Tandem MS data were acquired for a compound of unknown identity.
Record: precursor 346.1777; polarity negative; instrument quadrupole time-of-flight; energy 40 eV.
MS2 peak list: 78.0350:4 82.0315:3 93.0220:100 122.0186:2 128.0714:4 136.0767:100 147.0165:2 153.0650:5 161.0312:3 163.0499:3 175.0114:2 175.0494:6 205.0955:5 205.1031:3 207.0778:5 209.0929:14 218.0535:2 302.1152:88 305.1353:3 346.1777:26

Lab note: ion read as [M-H]-, so M = 346.1777 + 1.0073 = 347.1850 Da.
10 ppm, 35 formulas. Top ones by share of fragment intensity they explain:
C11H25N9O2S -0.6 ppm, 96%
C18H25N3O4 +1.4 ppm, 96%
C16H30NO5P -3.4 ppm, 96%
Tie-break: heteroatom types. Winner C18H25N3O4 (+1.4 ppm, RDBE 8); runner-up C11H25N9O2S needs more element kinds.
Consistent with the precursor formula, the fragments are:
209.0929 C10H13N2O3-, loss of C8H11NO
205.0955 C11H13N2O2-, loss of C7H11NO2
175.0494 C9H7N2O2-, loss of C9H17NO2
136.0767 C8H10NO-, loss of C10H14N2O3
93.0220 C5H3NO-, loss of C13H21N2O3
ID: CC(C)Oc1cncc(C(=O)NC2CCN(C3CCOCC3)C2=O)c1  FORMULA: C18H25N3O4
